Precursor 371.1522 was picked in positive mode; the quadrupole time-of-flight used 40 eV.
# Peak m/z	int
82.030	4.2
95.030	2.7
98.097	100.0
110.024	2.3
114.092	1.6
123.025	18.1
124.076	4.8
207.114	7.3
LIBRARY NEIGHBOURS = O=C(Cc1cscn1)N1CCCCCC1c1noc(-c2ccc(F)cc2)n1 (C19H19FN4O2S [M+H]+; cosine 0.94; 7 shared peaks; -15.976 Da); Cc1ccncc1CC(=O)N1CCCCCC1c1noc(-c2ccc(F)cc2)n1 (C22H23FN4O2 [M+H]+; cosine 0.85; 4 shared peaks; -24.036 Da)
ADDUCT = [M+H]+
NEUTRAL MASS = 370.1441
FORMULA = C19H19FN4O3
PRECURSOR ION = C19H20FN4O3+
SMILES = O=C(Cc1ccon1)N1CCCCCC1c1noc(-c2ccc(F)cc2)n1
NAME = 1-{2-[5-(4-fluorophenyl)-1,2,4-oxadiazol-3-yl]azepan-1-yl}-2-(1,2-oxazol-3-yl)ethan-1-one
